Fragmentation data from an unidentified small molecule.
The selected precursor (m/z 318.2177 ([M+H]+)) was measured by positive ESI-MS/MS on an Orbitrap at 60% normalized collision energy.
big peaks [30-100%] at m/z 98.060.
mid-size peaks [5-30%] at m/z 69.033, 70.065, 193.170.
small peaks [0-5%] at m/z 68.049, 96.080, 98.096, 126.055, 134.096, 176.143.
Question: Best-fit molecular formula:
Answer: C18H27N3O2
Question: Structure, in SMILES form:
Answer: O=C1CCCN1CC(=O)N1N=C2CCCCC2C12CCCCC2
